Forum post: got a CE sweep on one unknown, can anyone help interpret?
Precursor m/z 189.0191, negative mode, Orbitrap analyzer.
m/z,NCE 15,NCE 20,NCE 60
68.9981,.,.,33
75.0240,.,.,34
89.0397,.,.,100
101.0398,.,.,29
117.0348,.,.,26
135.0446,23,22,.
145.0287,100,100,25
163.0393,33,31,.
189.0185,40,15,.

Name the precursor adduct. [M-H]-. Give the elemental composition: C10H6O4. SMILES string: O=C(O)c1ccc2c(=O)ccoc2c1.
